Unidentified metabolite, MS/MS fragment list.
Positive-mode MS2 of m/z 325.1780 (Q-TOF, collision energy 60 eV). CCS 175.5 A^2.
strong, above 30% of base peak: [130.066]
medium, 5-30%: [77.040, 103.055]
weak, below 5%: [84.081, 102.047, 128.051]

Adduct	[M+H]+
Neutral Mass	324.1699
Precursor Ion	C17H21N6O+
Fragments	130.066 C9H8N+, 128.051 C9H6N+, 77.040 C6H5+
Diagnostic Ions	77.040 = phenyl
Formula	C17H20N6O
Smiles	NC(=O)c1ncn(C2CCCN(Cc3cccc4cc[nH]c34)C2)n1
